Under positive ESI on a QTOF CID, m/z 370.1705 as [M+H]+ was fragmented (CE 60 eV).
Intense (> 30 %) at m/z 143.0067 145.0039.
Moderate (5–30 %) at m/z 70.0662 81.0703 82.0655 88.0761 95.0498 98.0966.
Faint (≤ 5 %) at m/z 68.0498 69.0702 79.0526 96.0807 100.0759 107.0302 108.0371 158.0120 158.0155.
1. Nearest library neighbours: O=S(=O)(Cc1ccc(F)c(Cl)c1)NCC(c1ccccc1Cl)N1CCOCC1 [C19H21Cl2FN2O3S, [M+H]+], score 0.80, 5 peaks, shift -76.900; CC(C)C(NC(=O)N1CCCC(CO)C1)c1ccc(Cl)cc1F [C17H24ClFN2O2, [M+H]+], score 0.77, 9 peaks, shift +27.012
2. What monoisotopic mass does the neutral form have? 369.1619
3. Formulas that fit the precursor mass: C18H25ClFN3O2 (+3.5 ppm), C16H33ClNO2PS (-7.0 ppm), C17H33Cl2NOS (-7.5 ppm); 63 CHNOPSFCl formulas within 10 ppm
4. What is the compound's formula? C18H25ClFN3O2
5. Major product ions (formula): 143.0067 C7H5ClF+; 98.0966 C6H12N+; 88.0761 C4H10NO+; 82.0655 C5H8N+; 81.0703 C6H9+
6. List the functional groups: tertiary amine; urea; benzene ring; piperidine; morpholine; aryl fluoride; aryl chloride
7. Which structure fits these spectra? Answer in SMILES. CC1(N2CCOCC2)CCN(C(=O)NCc2ccc(Cl)cc2F)CC1
